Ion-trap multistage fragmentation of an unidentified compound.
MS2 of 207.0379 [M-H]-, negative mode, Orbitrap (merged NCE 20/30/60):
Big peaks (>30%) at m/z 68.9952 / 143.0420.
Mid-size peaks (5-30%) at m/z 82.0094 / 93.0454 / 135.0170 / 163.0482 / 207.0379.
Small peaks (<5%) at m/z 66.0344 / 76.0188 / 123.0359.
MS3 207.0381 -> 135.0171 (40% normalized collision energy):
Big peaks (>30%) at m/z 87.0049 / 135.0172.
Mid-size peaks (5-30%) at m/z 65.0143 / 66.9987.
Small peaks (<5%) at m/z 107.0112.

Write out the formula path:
C7H6F3N2O2- -(C3H4O2)-> C4H2F3N2-
Molecular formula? C7H7F3N2O2. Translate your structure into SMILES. n1(C(C)C(=O)O)ccc(C(F)(F)F)n1.
